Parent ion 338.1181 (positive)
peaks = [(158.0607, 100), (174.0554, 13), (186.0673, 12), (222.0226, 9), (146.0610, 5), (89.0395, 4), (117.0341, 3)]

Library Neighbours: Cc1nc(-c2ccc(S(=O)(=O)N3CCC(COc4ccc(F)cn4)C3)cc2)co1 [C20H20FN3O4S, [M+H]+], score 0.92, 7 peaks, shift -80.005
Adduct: [M+H]+
Formula: C15H19N3O4S
Fragments: 222.0226 C10H8NO3S+, 158.0607 C10H8NO+, 146.0610 C9H8NO+
Groups: amide; sulfonamide; benzene ring
Smiles: Cc1nc(-c2ccc(S(=O)(=O)N(C)CC(=O)N(C)C)cc2)co1
Instrument: Bruker timsTOF Pro 2
Collision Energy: 40 eV
Ccs: 180.9
